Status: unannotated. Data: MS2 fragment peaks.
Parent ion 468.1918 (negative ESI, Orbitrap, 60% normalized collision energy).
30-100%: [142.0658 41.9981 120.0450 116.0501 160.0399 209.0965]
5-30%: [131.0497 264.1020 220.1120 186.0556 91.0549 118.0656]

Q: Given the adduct [M-H]-, what is the neutral mass? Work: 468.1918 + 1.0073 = 469.1991 Da.
Of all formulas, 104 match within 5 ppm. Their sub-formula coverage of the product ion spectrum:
C22H28N7O3P -0.1 ppm, 100%
C23H27F4N3O3 +0.5 ppm, 100%
C23H28ClN7O2 -0.5 ppm, 100%
C28H27N3O4 -2.3 ppm, 100%
Result: C28H27N3O4 (-2.3 ppm, RDBE 17). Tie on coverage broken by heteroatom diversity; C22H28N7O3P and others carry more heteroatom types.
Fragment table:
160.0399 C9H6NO2-, loss of C19H20N2O2
142.0658 C10H8N-, loss of C18H18N2O4
120.0450 C7H6NO-, loss of C21H20N2O3
116.0501 C8H6N-, loss of C20H20N2O4
41.9981 CNO-, loss of C27H26N2O3; cyanate
Substructure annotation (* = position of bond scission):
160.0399 *C(=O)C(*)NC(=O)c1ccccc1
142.0658 *C(*)Cc1c[nH]c2ccccc12
120.0450 *NC(=O)c1ccccc1
116.0501 *c1c[nH]c2ccccc12
Confirmed: COC(=O)C(Cc1ccccc1)NC(=O)C(Cc1c[nH]c2ccccc12)NC(=O)c1ccccc1 (C28H27N3O4).
